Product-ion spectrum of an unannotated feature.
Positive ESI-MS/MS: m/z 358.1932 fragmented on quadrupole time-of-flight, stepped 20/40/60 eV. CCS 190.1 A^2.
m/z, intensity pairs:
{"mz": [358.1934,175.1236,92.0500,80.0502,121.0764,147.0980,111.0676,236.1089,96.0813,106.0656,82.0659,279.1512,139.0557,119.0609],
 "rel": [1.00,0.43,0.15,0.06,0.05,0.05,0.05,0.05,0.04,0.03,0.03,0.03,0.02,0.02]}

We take [M+H]+, so the intact neutral weighs 358.1932 - 1.0073 = 357.1859 Da.
Mass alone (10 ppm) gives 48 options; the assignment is C20H24FN3O2, error +1.9 ppm, RDBE 10.
Going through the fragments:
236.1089 C13H15FNO2+, loss of C7H10N2
121.0764 C7H9N2+, loss of C13H16FNO2
111.0676 C6H9NO+, loss of C14H16FN2O
96.0813 C6H10N+, loss of C14H15FN2O2
92.0500 C6H6N+, loss of C14H19FN2O2
Fragment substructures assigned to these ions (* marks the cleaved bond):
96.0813 *CN1CCC(*)CC1
92.0500 *Cc1ccncc1
Solution: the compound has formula C20H24FN3O2 and SMILES Cc1ccc(F)c(OCC(=O)NC2CCN(Cc3ccncc3)CC2)c1.
